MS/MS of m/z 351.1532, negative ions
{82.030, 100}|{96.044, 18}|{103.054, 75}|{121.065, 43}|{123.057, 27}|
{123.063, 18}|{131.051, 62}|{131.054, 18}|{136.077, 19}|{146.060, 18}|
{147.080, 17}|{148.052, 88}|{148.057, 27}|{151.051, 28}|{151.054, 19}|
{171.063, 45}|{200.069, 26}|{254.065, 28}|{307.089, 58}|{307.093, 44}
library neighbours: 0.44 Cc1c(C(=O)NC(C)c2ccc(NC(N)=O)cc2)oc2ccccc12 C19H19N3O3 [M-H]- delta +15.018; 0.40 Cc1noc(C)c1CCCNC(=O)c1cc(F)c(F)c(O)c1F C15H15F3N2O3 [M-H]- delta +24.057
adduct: [M-H]-
formula: C18H22F2N2O3
smiles: Cc1cc(C(=O)NC2CCC(=O)NC23CCC3)cc(C)c1OC(F)F
instrument: Bruker timsTOF Pro 2
collision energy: 60 eV
ccs: 187.7
